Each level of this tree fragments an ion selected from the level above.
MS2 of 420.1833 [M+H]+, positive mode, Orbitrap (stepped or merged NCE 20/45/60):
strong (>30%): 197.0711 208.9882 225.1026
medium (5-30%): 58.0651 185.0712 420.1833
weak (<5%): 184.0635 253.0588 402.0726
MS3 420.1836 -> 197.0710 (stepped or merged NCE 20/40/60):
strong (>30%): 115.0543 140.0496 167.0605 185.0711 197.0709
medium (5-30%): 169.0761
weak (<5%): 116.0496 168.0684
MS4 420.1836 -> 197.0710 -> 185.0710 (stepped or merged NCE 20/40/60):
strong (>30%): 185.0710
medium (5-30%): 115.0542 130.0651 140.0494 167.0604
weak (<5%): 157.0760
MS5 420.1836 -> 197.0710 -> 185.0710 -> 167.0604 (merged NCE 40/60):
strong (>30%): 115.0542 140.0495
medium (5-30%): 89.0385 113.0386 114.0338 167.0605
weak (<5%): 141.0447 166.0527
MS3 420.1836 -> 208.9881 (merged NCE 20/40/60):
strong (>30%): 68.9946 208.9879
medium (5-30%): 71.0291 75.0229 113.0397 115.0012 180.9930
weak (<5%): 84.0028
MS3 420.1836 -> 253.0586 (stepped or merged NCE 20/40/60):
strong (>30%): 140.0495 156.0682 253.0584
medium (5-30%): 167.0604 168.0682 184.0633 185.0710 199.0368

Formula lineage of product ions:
C25H27ClN3O+ -(C13H18ClN)-> C12H9N2O+ -(C)-> C11H9N2O+ -(H2O)-> C11H7N2+
- Assigned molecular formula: C25H26ClN3O
- SMILES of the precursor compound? C1(c2ccc(Cl)cc2)CCN(CCCn2c(=O)c3cccn3c3ccccc32)CC1
